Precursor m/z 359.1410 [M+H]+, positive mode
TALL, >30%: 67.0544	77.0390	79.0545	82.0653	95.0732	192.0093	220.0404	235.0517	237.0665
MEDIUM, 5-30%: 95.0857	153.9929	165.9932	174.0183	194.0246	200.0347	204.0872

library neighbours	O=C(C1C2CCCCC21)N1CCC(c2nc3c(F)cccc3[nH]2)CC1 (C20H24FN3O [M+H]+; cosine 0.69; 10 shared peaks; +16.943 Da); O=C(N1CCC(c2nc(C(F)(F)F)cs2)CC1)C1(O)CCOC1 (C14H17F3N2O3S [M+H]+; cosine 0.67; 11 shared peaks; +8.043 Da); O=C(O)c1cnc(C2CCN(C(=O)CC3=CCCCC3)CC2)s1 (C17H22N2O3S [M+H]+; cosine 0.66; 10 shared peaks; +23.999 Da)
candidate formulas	C16H20F2N2O5 (-0.9 ppm), C16H26ClF3OS (-2.2 ppm), C17H21F3N2OS (+2.9 ppm), C22H18N2O3 (+5.5 ppm), C10H23ClN6O6 (-8.5 ppm); 92 CHNOPSFCl formulas within 10 ppm
formula	C17H21F3N2OS
fragments	237.0665 C9H12F3N2S+, 220.0404 C9H9F3NS+, 82.0653 C5H8N+
smiles	O=C(C1CC1C1CCC1)N1CCC(c2nc(C(F)(F)F)cs2)CC1
instrument	Bruker timsTOF Pro 2
collision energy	60 eV
ccs	179.6
